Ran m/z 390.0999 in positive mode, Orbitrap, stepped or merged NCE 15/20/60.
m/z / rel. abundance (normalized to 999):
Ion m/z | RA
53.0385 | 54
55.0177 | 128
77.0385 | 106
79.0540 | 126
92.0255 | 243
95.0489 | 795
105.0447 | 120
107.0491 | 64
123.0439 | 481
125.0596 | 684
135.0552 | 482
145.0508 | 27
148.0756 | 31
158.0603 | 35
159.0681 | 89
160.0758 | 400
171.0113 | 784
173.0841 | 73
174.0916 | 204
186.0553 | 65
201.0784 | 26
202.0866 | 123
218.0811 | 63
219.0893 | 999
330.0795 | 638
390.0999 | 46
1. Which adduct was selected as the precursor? [M+H]+
2. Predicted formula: C19H19NO6S
3. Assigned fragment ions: 330.0795 C17H16NO4S+; 219.0893 C12H13NO3+; 171.0113 C7H7O3S+; 160.0758 C10H10NO+; 95.0489 C6H7O+
4. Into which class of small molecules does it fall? Indolyl carboxylic acids and derivatives
5. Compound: Indeglitazar
6. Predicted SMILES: COc1ccc(S(=O)(=O)n2cc(CCC(=O)O)c3cc(OC)ccc32)cc1
